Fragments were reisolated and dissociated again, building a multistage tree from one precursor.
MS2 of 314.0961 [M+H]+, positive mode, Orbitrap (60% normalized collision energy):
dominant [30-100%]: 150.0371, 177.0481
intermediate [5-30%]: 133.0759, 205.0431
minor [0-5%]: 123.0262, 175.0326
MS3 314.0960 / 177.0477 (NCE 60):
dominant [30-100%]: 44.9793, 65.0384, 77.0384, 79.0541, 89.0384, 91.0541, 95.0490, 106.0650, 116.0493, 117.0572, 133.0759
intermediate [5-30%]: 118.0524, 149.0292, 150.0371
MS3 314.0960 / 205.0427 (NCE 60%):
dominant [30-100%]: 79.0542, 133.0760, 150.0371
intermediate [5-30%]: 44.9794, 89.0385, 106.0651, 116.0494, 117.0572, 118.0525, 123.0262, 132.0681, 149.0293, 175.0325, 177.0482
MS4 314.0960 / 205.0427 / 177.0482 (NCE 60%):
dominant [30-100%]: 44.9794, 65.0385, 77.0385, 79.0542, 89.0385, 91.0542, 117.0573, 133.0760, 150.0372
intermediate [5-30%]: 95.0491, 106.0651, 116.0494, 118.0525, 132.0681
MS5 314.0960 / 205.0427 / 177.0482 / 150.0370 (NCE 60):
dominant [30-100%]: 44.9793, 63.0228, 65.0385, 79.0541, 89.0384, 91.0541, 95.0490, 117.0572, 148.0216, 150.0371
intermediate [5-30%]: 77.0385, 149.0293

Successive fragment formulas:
C16H16N3O2S+, minus C7H7NO2 gives C9H9N2S+
C16H16N3O2S+, minus C6H7NO gives C10H9N2OS+, minus CO gives C9H9N2S+, minus CHN gives C8H8NS+
Q: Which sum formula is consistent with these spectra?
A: C16H15N3O2S
Q: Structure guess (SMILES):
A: Cc1cc(C)c2c(N)c(C(=O)Nc3cccc(O)c3)sc2n1
